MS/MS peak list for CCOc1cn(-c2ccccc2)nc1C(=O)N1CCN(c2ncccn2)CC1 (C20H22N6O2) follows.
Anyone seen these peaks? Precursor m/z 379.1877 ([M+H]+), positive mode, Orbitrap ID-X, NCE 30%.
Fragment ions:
large [> 30 %]: 215.0815 [C12H11N2O2+]
medium [5–30 %]: 233.0922, 197.0709 [C12H9N2O+], 187.0866 [C11H11N2O+]
small [≤ 5 %]: 379.1872 [C20H23N6O2+]
